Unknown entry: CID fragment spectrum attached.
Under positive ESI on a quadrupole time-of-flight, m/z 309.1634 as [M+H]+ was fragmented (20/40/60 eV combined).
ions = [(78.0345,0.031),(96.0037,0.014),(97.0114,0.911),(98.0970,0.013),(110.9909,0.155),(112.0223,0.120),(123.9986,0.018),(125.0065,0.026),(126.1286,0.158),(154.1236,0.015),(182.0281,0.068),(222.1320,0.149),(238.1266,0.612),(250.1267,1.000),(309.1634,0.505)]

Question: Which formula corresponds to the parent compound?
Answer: C16H24N2O2S
Question: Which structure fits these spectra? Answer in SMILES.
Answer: C1CCN(C(=O)c2ccc(CNC(C)=O)s2)CC1(C)CC
